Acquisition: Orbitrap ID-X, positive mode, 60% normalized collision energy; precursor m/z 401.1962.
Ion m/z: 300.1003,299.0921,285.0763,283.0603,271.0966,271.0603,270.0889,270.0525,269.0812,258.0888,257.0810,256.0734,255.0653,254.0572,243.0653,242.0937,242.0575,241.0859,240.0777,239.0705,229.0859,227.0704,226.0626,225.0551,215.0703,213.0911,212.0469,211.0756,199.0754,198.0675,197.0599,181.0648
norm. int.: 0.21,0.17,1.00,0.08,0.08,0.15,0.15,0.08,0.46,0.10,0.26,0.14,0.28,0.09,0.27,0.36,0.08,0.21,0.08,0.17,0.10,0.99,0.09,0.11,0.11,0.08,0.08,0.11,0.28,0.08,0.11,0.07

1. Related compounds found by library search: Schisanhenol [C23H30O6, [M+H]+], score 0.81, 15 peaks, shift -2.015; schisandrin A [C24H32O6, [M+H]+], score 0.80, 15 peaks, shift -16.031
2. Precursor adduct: [M+H]+
3. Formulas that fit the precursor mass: C23H28O6 (+0.8 ppm), C17H21FN10O (+1.3 ppm), C17H29FN6S2 (+2.5 ppm); 52 CHNOPSFCl formulas within 5 ppm
4. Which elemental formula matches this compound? C23H28O6
5. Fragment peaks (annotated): 285.0763 C16H13O5+; 269.0812 C16H13O4+; 255.0653 C15H11O4+; 242.0937 C15H14O3+; 199.0754 C13H11O2+
6. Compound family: Hydrolyzable tannins
7. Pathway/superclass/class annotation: Shikimates and Phenylpropanoids > Lignans
8. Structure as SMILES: COc1cc2c(c(OC)c1OC)-c1c(cc3c(c1OC)OCO3)CC(C)C(C)C2
9. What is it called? Schisandrin B
10. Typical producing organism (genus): Schisandra
